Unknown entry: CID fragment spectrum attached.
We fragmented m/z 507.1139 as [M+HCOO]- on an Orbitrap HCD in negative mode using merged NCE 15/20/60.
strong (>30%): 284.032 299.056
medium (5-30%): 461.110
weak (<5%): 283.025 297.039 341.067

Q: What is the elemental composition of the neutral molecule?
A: C22H22O11
Q: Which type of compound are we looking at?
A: Flavonoids
Q: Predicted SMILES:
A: COc1ccc(-c2cc(=O)c3c(O)cc(OC4OC(CO)C(O)C(O)C4O)cc3o2)cc1O
